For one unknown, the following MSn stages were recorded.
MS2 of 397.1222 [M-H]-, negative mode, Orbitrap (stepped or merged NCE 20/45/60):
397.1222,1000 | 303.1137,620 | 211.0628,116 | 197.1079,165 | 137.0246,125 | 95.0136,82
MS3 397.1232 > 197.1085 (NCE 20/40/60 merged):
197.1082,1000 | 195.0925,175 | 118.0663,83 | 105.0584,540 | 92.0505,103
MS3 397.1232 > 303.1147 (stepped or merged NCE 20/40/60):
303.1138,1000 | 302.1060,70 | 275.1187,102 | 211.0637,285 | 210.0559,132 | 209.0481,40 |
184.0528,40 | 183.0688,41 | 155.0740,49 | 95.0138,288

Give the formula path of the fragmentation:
C21H21N2O4S- -(C8H8O4S)-> C13H13N2-
FORMULA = C21H22N2O4S
SMILES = c1cc(CCc2ccccn2)cc(NS(=O)(=O)c2cc(OC)ccc2OC)c1
